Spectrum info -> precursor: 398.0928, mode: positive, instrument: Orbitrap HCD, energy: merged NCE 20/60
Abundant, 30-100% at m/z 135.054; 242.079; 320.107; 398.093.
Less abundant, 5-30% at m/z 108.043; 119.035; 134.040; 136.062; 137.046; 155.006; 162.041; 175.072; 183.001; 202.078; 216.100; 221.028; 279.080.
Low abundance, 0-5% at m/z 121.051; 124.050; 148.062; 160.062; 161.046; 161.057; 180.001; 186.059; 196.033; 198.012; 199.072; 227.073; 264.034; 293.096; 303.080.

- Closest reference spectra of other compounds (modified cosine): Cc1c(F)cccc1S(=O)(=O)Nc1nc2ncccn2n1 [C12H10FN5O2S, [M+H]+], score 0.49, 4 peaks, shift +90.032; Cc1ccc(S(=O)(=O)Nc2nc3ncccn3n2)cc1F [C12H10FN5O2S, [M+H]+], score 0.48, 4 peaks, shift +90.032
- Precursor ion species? [M+H]+
- Formula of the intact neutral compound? C18H13ClFN7O
- MS2 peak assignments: 320.107 C16H11FN7+; 242.079 C10H8N7O+; 202.078 C11H9FN3+
- Compound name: TM-N1324
- What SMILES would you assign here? c12ncnc(-n3nc(C)c4c3NC(=O)CC4c3ccc(F)cc3Cl)c1[nH]cn2
